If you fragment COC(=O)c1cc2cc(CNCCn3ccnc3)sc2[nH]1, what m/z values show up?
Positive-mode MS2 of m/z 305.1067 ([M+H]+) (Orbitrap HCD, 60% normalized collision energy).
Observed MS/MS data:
69.0448 9 C3H5N2+
134.0060 8 C7H4NS+
162.0123 2
180.0114 100 C8H6NO2S+
194.0269 3 C9H8NO2S+
